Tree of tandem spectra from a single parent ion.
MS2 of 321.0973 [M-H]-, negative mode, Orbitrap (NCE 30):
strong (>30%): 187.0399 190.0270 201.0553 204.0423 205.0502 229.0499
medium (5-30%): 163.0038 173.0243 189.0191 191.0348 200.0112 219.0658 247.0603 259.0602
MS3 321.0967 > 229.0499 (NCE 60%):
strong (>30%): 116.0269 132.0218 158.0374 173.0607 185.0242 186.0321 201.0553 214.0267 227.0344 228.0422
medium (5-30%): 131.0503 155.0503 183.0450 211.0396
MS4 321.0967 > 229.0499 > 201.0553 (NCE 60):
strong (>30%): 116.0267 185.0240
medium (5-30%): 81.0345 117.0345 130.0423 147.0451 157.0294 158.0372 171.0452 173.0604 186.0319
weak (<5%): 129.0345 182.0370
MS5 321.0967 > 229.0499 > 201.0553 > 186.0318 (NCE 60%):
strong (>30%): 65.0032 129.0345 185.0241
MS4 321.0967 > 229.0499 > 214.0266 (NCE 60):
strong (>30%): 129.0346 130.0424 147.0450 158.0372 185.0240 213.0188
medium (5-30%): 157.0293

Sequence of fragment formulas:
C16H17O7- -(C3H8O3)-> C13H9O4- -(CO)-> C12H9O3- -(CH3)-> C11H6O3-
C16H17O7- -(C3H8O3)-> C13H9O4- -(CH3)-> C12H6O4-
1. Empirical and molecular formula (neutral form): C16H18O7
2. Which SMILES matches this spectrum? C1C(CCO)OC(C)C2(O)C(=O)c3c(O)cccc3C(=O)C12O
3. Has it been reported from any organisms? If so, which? Streptomyces hebeiensis
